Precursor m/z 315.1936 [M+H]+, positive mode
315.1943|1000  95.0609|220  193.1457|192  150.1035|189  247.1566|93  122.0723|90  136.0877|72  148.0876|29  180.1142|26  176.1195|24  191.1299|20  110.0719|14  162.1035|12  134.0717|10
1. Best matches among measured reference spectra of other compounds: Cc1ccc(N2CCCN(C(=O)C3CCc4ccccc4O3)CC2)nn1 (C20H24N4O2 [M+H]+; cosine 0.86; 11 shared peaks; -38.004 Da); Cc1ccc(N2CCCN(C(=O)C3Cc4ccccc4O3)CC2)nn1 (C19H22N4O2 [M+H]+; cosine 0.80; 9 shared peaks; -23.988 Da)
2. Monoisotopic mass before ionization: 314.1855
3. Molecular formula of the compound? C16H22N6O
4. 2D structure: Cc1ccc(N2CCCN(C(=O)C(C)n3cccn3)CC2)nn1
5. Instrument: Bruker timsTOF Pro 2
6. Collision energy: 20/40/60 eV combined
7. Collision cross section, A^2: 164.2
